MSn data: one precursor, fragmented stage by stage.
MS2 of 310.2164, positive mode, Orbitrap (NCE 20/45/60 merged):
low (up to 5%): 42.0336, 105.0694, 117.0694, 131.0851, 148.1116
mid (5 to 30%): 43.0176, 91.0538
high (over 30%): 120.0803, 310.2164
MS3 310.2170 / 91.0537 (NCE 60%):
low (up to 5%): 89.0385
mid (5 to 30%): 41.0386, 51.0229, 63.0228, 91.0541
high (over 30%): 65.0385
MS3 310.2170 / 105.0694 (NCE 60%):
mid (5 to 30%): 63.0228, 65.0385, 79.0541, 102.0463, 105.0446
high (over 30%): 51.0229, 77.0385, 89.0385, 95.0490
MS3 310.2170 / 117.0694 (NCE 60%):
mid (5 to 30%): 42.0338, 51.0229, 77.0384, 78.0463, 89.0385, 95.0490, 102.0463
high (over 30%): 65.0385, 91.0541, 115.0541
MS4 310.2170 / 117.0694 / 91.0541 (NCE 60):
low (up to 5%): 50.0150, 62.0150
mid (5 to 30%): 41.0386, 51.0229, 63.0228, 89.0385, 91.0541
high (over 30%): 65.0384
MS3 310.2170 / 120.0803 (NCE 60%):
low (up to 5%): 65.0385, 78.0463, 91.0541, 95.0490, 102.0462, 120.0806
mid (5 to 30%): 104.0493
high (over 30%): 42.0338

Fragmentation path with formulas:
C21H28NO+, minus C14H21NO gives C7H7+
C21H28NO+, minus C13H19NO gives C8H9+
C21H28NO+, minus C12H19NO gives C9H9+, minus C2H2 gives C7H7+
C21H28NO+, minus C13H18O gives C8H10N+
Which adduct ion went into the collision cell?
[M+H]+
Which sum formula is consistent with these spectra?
C21H27NO
Can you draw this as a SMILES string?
c1ccc(C2C(C)C(C)(O)C(C)C(c3ccccc3)N2C)cc1
